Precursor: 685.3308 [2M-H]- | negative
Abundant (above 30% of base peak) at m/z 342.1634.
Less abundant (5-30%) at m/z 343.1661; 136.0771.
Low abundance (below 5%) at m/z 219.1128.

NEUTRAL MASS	343.1696
FORMULA	C19H22FN3O2
PRECURSOR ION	C38H43F2N6O4-
SMILES	CCCc1cc(C(=O)NC2CCN(c3ccccc3F)C2)cc(=O)[nH]1
INSTRUMENT	Bruker timsTOF Pro 2
COLLISION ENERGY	60 eV
CCS	267.4
